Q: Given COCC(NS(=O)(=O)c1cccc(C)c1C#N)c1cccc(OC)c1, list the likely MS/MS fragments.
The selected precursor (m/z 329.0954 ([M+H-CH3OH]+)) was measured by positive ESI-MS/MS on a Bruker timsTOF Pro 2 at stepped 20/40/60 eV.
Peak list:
strong (>30%): 205.0896 233.0837 312.0691 329.0962
medium (5-30%): 89.0386 116.0494 149.0840 204.0820
CCS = 163.9
